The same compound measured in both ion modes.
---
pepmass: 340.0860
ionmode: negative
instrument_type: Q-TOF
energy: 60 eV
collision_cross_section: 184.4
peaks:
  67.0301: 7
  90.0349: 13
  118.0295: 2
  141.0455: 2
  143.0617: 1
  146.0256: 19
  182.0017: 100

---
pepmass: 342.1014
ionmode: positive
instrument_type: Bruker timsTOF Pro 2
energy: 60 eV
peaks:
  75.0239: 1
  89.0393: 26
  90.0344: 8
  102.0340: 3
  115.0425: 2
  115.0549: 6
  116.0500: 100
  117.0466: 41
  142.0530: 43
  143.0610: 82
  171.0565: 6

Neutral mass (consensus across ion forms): 341.0933 from 340.0860 as [M-H]-, 341.0941 from 342.1014 as [M+H]+
Question: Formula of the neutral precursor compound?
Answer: C18H16ClN3O2
Question: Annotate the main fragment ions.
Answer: from the [M-H]- precursor, 182.0017 C8H5ClNO2-; 146.0256 C8H4NO2-; 90.0349 C6H4N-; 67.0301 C3H3N2-
Question: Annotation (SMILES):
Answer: C(=O)(Nc1cc(C)c(Cl)cc1OC)c1cccc(-n2cccn2)c1
